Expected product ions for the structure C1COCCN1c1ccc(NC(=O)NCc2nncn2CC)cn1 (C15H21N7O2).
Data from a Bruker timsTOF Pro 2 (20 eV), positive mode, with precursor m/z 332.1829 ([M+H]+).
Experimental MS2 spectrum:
[206.093, 100%] [C10H12N3O2+]
[127.098, 75%] [C5H11N4+]
[332.184, 14%] [C15H22N7O2+]
[98.072, 4%] [C4H8N3+]
[180.113, 3%] [C9H14N3O+]
[153.077, 3%] [C6H9N4O+]
[110.071, 2%] [C5H8N3+]
CCS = 186.5
